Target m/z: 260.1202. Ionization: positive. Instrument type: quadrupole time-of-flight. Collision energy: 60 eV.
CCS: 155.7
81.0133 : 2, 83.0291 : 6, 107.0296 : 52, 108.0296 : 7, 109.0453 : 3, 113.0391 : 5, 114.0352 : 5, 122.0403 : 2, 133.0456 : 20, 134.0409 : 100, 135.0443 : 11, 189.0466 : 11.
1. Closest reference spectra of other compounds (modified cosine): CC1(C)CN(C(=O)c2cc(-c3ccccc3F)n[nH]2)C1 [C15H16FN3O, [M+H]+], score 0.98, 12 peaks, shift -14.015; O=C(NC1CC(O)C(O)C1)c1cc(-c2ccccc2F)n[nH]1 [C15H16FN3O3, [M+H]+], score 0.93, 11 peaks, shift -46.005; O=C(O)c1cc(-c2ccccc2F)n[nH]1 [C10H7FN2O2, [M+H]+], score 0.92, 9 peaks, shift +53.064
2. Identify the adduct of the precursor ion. [M+H]+
3. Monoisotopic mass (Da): 259.1121
4. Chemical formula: C14H14FN3O
5. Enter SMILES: O=C(c1cc(-c2ccccc2F)n[nH]1)N1CCCC1
